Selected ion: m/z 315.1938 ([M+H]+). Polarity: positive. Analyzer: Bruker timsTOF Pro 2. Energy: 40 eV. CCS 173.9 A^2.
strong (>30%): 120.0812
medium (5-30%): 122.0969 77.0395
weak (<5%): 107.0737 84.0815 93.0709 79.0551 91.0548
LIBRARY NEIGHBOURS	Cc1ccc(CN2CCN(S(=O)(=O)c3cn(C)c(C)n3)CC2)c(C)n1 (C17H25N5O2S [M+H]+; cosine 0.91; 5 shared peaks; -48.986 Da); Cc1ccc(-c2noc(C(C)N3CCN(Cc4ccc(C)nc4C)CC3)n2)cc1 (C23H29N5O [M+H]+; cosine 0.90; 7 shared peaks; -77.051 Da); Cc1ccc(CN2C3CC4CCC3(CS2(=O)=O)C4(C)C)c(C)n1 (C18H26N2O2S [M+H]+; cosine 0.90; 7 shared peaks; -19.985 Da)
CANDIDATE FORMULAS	C16H22N6O (+3.2 ppm), C13H28F2N2O2S (+8.2 ppm), C17H27FO4 (-9.0 ppm); 22 CHNOPSFCl formulas within 10 ppm
FORMULA	C16H22N6O
SMILES	Cc1ccc(CN2CCCC(n3cnc(C(N)=O)n3)C2)c(C)n1
